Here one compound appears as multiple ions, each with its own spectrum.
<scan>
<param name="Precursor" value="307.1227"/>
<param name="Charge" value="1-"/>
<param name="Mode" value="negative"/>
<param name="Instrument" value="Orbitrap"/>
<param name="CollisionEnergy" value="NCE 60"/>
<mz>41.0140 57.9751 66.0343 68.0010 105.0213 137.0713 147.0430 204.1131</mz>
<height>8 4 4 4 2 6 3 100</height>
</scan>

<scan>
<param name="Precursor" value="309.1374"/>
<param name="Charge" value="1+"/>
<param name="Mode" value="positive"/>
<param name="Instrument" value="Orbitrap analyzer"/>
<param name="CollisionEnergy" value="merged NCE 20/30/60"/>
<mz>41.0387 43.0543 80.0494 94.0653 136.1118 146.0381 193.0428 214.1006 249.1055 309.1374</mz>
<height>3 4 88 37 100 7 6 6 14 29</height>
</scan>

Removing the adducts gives 308.1300 from 307.1227 as [M-H]-; 308.1301 from 309.1374 as [M+H]+.
Formula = C14H20N4O2S
Fragments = from the [M-H]- precursor, 137.0713 C7H9N2O-, 66.0343 C4H4N-
Smiles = COCc1nnc(NC(=O)C(CC(C)C)n2cccc2)s1
